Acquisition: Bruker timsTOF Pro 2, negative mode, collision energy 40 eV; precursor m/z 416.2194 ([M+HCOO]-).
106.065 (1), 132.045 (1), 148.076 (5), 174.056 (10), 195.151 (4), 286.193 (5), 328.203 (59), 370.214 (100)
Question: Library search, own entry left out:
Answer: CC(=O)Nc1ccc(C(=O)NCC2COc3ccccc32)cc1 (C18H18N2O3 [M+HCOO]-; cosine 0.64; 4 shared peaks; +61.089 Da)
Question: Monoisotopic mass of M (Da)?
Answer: 371.2209
Question: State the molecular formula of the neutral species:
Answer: C21H29N3O3
Question: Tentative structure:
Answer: C1CCCCC12CN(C(=O)Cc1cccc(NC(C)=O)c1)CCN2C(C)=O
